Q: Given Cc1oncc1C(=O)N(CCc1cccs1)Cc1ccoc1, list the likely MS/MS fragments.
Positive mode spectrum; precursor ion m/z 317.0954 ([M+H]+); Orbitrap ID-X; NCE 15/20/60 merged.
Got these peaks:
FAINT (≤ 5 %): 43.0177, 139.0500, 190.0686. MODERATE (5–30 %): 53.0384, 110.0234, 111.0260, 191.0525, 207.0767, 219.0768, 249.0697, 317.0956. INTENSE (> 30 %): 81.0332.
